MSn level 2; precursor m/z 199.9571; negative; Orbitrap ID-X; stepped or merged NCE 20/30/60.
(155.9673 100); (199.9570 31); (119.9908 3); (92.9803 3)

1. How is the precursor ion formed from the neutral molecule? [M-H]-
2. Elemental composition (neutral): C7H4ClNO2S
3. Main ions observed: 155.9673 C6H3ClNS-, 119.9908 C6H2NS-
4. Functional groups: carboxylic acid, thiophene, aryl chloride
5. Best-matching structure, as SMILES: O=C(O)c1cc2cc(Cl)sc2[nH]1
